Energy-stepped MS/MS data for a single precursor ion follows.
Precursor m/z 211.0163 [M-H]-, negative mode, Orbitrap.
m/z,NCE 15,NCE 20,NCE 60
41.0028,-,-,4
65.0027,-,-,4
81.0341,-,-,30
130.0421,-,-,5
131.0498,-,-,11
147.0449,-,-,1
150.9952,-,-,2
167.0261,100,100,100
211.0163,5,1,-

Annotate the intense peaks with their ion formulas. 131.0498 C9H7O-. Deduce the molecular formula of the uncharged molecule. C10H9ClO3. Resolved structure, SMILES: O=C(O)C1COc2ccc(Cl)cc2C1.
